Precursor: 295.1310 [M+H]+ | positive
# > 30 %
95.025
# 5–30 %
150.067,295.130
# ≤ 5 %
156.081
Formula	C15H14N6O
Fragments	150.067 C7H8N3O+; 95.025 C4H3N2O+
Smiles	O=C(c1cc[nH]n1)N1CC(n2cc(-c3ccccc3)nn2)C1
Name	4-phenyl-1-[1-(1H-pyrazole-3-carbonyl)azetidin-3-yl]-1H-1,2,3-triazole
Instrument	Bruker timsTOF Pro 2
Collision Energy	stepped 20/40/60 eV
Ccs	174.9
